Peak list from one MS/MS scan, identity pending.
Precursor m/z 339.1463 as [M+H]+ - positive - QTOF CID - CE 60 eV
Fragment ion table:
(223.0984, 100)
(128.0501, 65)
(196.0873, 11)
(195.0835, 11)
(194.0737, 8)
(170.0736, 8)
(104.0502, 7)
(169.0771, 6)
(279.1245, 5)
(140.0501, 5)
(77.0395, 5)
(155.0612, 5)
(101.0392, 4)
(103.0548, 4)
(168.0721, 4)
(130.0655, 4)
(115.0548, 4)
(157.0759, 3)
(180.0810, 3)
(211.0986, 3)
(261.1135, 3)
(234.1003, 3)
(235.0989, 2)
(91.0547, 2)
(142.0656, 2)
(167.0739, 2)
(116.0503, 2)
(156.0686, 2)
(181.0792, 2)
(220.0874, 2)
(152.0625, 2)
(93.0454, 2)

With [M+H]+ as the ion type, we get M = 339.1463 - 1.0073 = 338.1390.
Formula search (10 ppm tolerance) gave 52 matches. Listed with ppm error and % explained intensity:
C16H23N2O4P -1.5 ppm, 91%
C18H18N4O3 +3.4 ppm, 92%
C16H15FN8 -4.0 ppm, 88%
C18H18F4N2 -4.7 ppm, 86%
C12H19N8O2P +6.4 ppm, 92%
Coverage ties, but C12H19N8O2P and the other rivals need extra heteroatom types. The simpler C18H18N4O3 is right (+3.4 ppm; RDBE 12).
Taking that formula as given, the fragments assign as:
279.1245 C16H15N4O+, loss of C2H4O2
223.0984 C13H11N4+, loss of C5H8O3
196.0873 C12H10N3+, loss of C6H9NO3
194.0737 C12H8N3+, loss of C6H11NO3
77.0395 C6H5+, loss of C12H14N4O3; phenyl
Cleaved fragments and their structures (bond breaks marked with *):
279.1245 *OC1(*)CCN(c2cc(-c3ccccc3)nc3ccnn23)C1
196.0873 *c1cc(-c2ccccc2)nc2ccnn12
194.0737 *c1cc(-c2ccccc2)nc2ccnn12
77.0395 *c1ccccc1
Solution: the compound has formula C18H18N4O3 and SMILES COC1(C(=O)O)CCN(c2cc(-c3ccccc3)nc3ccnn23)C1.
